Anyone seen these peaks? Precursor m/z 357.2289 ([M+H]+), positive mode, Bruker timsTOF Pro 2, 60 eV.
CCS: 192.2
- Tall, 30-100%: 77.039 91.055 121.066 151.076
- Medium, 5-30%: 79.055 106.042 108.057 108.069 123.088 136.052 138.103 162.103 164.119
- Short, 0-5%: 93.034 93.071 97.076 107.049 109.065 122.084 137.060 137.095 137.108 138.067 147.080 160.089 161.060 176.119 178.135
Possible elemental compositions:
C20H28N4O2 (+1.1 ppm), C14H30F2N4O4 (-5.3 ppm), C17H32N4O2S (-8.3 ppm); 34 CHNOPSFCl formulas within 10 ppm
From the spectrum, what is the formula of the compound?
C20H28N4O2
Detected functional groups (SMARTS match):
methoxy; tertiary amine; benzene ring; pyrrolidine; pyrimidine
Resolved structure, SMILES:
CCc1cc(NC2CCN(Cc3cc(OC)cc(OC)c3)C2)nc(C)n1
